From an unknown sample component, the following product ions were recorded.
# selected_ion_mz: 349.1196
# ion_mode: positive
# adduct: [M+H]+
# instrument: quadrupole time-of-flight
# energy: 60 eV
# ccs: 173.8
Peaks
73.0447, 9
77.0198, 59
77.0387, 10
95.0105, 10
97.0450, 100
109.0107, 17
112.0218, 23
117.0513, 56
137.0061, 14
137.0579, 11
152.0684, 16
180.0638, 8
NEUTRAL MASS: 348.1119
PRECURSOR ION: C15H20F3N2O2S+
FRAGMENTS: 152.0684 C6H9F3N+; 137.0579 C6H8F3+; 117.0513 C6H7F2+; 112.0218 C5H6NS+; 109.0107 C6H5S+; 97.0450 C6H6F+; 95.0105 C3H2F3+; 77.0198 C3H3F2+
FORMULA: C15H19F3N2O2S
RDBE: 6
GROUPS: amide; piperidine; thiophene; trifluoromethyl
SMILES: CC(=O)NC(CC(=O)N1CCCC(C(F)(F)F)C1)c1cccs1
